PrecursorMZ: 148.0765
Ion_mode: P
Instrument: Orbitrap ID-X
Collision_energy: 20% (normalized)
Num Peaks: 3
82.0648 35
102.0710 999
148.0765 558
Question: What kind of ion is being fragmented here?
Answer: [M+H]+
Question: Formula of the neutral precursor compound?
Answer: C6H10FNO2
Question: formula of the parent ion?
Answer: C6H11FNO2+
Question: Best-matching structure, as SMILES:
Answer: CN1CC(F)CC1C(=O)O
